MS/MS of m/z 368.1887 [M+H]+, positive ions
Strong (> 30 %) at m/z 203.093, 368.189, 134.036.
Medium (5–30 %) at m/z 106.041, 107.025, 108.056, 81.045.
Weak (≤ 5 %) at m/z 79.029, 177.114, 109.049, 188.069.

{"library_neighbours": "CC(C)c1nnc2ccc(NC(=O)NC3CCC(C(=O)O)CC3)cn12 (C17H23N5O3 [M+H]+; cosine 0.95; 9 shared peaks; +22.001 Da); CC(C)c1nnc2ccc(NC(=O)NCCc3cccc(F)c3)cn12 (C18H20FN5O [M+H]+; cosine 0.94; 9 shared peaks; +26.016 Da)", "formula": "C20H22FN5O", "precursor_ion": "C20H23FN5O+", "fragments": "203.093 C10H11N4O+; 177.114 C9H13N4+; 81.045 C4H5N2+; 79.029 C4H3N2+", "groups": "urea, benzene ring, pyridine, aryl fluoride", "smiles": "CC(C)c1nnc2ccc(NC(=O)NC3CC(c4cccc(F)c4)C3)cn12", "instrument": "Bruker timsTOF Pro 2", "collision_energy": "stepped 20/40/60 eV", "ccs": "201.8"}
